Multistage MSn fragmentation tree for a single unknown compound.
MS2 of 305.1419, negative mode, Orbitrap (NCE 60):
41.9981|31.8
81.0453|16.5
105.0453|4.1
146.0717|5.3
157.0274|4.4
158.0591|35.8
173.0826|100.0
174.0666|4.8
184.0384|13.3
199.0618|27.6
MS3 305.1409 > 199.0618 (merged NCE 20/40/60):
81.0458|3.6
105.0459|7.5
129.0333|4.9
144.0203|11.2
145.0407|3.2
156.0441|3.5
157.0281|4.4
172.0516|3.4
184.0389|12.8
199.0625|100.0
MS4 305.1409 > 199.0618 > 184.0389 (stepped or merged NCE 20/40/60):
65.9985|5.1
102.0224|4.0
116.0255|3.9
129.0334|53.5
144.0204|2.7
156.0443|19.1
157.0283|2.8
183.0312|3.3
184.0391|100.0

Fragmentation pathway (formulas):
C18H17N4O- -(C8H10)-> C10H7N4O- -(CH3)-> C9H4N4O-
Question: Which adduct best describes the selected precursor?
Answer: [M-H]-
Question: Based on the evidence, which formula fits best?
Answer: C18H18N4O
Question: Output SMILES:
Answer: Cc1ccc(C)c(C(=O)Nc2ccc(-n3ccnc3C)nc2)c1
